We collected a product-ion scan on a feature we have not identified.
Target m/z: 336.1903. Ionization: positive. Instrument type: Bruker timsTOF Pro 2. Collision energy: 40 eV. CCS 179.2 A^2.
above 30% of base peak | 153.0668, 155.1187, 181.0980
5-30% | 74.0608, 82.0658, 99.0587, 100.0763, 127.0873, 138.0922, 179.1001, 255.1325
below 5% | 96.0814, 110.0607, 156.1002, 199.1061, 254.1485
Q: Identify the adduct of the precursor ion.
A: [M+H]+
Q: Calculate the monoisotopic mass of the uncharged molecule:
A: 335.1821
Q: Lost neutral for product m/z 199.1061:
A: C8H11NO
Q: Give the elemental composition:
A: C15H24F3N3O2
Q: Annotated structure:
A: CCC(C)C(NC(=O)N1CC(NC(=O)C2CCC2)C1)C(F)(F)F
